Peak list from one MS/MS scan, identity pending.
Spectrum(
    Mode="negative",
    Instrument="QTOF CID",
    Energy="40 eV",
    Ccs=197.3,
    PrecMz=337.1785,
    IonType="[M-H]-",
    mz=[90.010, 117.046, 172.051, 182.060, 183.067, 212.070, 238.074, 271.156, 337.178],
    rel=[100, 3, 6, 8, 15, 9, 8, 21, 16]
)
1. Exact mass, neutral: 338.1855
2. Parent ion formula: C18H21N6O-
3. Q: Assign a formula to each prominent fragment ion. 238.074 C12H8N5O-, 212.070 C11H8N4O-, 183.067 C10H7N4-, 90.010 C4N3-
4. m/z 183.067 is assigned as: C10H7N4-
5. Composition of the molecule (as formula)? C18H22N6O
6. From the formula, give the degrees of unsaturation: 11
7. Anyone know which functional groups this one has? amide; tertiary amine; aniline nitrogen; nitrile; benzene ring; piperidine; pyrazole
8. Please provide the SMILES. N#Cc1cnn(-c2ccc(C(=O)NCCN3CCCCC3)cc2)c1N
9. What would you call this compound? 4-(5-amino-4-cyano-1H-pyrazol-1-yl)-N-[2-(piperidin-1-yl)ethyl]benzamide
